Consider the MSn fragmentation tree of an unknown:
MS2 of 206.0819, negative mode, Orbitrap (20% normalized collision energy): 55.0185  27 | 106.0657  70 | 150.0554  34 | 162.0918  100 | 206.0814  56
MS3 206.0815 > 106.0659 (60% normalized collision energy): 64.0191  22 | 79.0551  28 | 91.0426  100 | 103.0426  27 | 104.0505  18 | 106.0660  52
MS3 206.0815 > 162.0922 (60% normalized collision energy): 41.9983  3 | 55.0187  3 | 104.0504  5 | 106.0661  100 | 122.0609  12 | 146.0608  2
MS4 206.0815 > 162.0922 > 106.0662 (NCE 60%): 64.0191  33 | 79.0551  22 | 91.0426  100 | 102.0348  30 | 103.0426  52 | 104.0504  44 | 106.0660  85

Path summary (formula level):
C11H12NO3- -(C4H4O3)-> C7H8N-
C11H12NO3- -(CO2)-> C10H12NO- -(C3H4O)-> C7H8N-
Adduct: [M-H]-
Formula: C11H13NO3
Smiles: CCC(=O)Nc1ccc(C)cc1C(=O)O
